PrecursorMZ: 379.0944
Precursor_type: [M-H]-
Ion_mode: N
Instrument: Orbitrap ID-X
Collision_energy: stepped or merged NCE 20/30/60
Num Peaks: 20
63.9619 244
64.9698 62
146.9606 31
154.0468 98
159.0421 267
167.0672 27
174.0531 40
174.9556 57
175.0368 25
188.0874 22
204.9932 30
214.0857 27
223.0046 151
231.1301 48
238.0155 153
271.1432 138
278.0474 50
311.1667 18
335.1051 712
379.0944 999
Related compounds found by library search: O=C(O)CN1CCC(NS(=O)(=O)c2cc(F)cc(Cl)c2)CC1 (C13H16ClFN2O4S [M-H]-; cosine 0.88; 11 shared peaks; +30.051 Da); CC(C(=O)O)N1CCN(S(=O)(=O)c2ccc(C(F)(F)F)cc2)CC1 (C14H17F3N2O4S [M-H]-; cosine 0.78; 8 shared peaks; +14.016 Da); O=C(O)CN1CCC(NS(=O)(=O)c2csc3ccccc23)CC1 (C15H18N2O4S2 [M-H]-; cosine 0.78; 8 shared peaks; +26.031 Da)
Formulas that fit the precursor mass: C15H19F3N2O4S (-0.2 ppm), C18H16ClF3N4 (+0.3 ppm), C11H18F2N8OS2 (+1.0 ppm); 85 CHNOPSFCl formulas within 5 ppm
What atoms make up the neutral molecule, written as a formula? C15H19F3N2O4S
Annotated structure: Cc1cc(C(F)(F)F)ccc1S(=O)(=O)NC1CCN(CC(=O)O)CC1
